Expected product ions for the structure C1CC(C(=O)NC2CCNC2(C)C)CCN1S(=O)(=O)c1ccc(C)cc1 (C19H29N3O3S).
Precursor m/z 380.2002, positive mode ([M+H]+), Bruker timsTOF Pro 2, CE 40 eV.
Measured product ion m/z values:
79.055[0.03] <C6H7+>; 81.070[0.12] <C6H9+>; 82.066[0.07] <C5H8N+>; 86.097[0.13] <C5H12N+>; 91.055[0.24] <C7H7+>;
98.060[0.04] <C5H8NO+>; 98.097[0.36] <C6H12N+>; 109.077[0.11] <C6H9N2+>; 126.056[0.03]; 152.107[0.03] <C9H14NO+>;
155.017[0.94] <C7H7O2S+>; 166.123[0.02] <C10H16NO+>; 184.043[0.88] <C8H10NO2S+>; 238.090[1.00] <C12H16NO2S+>; 265.101[0.51] <C13H17N2O2S+>;
266.087[0.60] <C13H16NO3S+>; 351.173[0.03] <C18H27N2O3S+>; 362.190[0.05] <C19H28N3O2S+>; 363.175[0.65] <C19H27N2O3S+>; 380.201[0.13] <C19H30N3O3S+>
CCS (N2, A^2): 189.5
